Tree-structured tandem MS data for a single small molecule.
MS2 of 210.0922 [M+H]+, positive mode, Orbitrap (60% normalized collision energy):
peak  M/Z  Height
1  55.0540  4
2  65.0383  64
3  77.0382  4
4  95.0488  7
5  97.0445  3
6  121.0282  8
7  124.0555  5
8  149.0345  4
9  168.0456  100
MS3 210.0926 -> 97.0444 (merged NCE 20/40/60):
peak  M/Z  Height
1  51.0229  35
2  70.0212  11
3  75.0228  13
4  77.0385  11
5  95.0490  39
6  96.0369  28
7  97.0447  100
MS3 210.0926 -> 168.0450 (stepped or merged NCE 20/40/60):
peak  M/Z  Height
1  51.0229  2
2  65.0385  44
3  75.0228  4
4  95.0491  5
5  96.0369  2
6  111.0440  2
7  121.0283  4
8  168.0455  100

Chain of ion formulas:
C11H13FNO2+ -(C5H7NO2)-> C6H6F+
C11H13FNO2+ -(C3H6)-> C8H7FNO2+
FORMULA: C11H12FNO2
SMILES: O=C(O)c1ccc(N2CCCC2)c(F)c1
NAME: 3-fluoro-4-pyrrolidinobenzoic acid
